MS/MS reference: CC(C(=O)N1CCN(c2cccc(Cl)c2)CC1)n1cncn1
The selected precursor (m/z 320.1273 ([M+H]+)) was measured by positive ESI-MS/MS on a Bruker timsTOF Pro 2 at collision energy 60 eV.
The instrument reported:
data = [(138.0111, 100), (111.0002, 67), (166.0416, 50), (84.0806, 30), (140.0267, 24), (125.0157, 20), (118.0650, 20), (130.0652, 18), (132.0681, 18), (119.0737, 18)]
CCS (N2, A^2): 177.1
